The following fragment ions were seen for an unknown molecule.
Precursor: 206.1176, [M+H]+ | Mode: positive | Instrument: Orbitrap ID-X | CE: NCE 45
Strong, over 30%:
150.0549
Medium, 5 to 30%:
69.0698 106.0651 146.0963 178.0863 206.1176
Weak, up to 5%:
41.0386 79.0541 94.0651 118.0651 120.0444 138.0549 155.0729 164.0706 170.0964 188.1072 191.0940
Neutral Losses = C2H4 (ethylene) to 178.0863
Formula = C12H15NO2
Smiles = O=C(O)c1ccc(N2CCCCC2)cc1
